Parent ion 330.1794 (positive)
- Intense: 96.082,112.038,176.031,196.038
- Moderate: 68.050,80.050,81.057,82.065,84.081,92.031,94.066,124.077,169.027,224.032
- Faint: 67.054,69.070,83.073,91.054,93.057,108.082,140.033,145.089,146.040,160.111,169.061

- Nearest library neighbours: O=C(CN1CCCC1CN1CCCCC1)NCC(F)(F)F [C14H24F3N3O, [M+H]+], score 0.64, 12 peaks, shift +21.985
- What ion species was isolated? [M+H]+
- What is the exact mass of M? 329.1715
- Neutral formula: C16H22F3N3O
- What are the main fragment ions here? 176.031 C7H5F3NO+; 112.038 C3H5F3N+; 96.082 C6H10N+; 92.031 C3H4F2N+; 84.081 C5H10N+
- Calculate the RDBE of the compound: 6
- Identity: 2-{4-[(4-methylphenyl)amino]piperidin-1-yl}-N-(2,2,2-trifluoroethyl)acetamide
- Report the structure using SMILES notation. Cc1ccc(NC2CCN(CC(=O)NCC(F)(F)F)CC2)cc1
- Instrument: Bruker timsTOF Pro 2
- Collision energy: 60 eV
- Collision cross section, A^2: 176.3
